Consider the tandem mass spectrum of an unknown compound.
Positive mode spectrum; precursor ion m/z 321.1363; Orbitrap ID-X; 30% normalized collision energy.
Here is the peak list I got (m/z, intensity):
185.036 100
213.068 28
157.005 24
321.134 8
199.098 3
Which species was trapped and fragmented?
[M+H]+
Computed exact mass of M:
320.1292
Precursor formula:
C17H22ClN2O2+
What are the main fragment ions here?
213.068 C11H14ClO2+, 185.036 C9H10ClO2+
What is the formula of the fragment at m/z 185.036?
C9H10ClO2+
Loss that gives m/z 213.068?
C6H8N2
Molecular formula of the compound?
C17H21ClN2O2
rdbe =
8
Predicted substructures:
secondary amine; benzene ring; pyridine; aryl chloride
Structure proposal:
CCOc1cc(CNCc2ccccn2)cc(Cl)c1OCC
Name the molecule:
N-(3-chloro-4,5-diethoxybenzyl)-N-(2-pyridinylmethyl)amine
